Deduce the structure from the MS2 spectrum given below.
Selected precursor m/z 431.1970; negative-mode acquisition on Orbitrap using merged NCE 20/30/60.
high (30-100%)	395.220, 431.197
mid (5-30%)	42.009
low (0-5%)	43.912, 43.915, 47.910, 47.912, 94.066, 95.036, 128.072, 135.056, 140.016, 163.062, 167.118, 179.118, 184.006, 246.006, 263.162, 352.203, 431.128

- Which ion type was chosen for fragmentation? [M+Cl]-
- State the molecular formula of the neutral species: C21H28N6O2
- Can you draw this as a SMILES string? O=C(NC1CCN(C(=O)CCc2ccccc2)CC1)C1CCc2nnnn2CC1
- Known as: N-[1-(3-phenylpropanoyl)piperidin-4-yl]-5H,6H,7H,8H,9H-[1,2,3,4]tetrazolo[1,5-a]azepine-7-carboxamide
